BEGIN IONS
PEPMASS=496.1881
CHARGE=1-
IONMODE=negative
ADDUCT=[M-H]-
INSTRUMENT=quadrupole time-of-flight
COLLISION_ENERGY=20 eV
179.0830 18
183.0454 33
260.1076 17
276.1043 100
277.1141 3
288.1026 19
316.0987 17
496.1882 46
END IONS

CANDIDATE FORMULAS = C29H27N3O5 (+0.6 ppm), C22H37Cl2NO7 (+1.3 ppm), C25H28F5N3S (+6.0 ppm), C19H36ClF3NO6P (+6.6 ppm), C35H28ClN (+8.7 ppm); 298 CHNOPSFCl formulas within 10 ppm
FORMULA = C29H27N3O5
FRAGMENTS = 288.1026 C19H14NO2-, 276.1043 C18H14NO2-, 260.1076 C18H14NO-, 183.0454 C12H7O2-, 179.0830 C9H11N2O2-
SMILES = O=C(NCc1ccccc1)c1cc2ccccc2cc1OCC(=O)N1CCN(C(=O)c2ccco2)CC1
